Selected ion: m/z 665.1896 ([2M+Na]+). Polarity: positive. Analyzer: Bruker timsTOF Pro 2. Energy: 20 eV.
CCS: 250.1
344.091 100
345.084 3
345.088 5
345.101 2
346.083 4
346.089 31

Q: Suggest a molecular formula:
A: C14H16ClN5O2
